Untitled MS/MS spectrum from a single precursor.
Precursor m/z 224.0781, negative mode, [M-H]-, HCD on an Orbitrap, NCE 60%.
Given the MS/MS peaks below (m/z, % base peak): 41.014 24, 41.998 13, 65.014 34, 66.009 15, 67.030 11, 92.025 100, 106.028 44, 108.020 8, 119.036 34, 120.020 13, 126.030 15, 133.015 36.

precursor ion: C8H10N5O3-
formula: C8H11N5O3
rdbe: 6
groups: alcohol, aniline nitrogen, imidazole, pyrimidine
smiles: Nc1nc(=O)c2ncn(COCCO)c2[nH]1
name: acyclovir
reported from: Epicoccum nigrum
